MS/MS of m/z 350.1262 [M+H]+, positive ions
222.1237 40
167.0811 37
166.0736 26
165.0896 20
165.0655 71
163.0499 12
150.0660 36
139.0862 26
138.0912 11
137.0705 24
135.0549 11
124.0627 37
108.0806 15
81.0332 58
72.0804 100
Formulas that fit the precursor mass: C17H20ClN3O3 (-1.1 ppm), C12H21Cl2N7O (+1.3 ppm), C14H23NO7S (-1.7 ppm), C11H21ClN7O2P (+1.8 ppm), C10H26Cl2N5O2P (-3.4 ppm); 37 CHNOPSFCl formulas within 5 ppm
Formula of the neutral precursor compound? C17H20ClN3O3
Annotated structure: c1cc(OCCN2CC3COCC3(c3nnc(C)o3)C2)ccc1Cl
MS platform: Orbitrap ID-X
Which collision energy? NCE 45%
